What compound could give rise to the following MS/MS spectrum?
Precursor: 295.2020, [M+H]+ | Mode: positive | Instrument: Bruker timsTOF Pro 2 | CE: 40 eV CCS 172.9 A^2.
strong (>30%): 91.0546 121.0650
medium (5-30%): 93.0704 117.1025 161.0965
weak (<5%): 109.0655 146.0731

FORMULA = C16H26N2O3
SMILES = COc1ccccc1CC(C)(CO)NCC(=O)NC(C)C
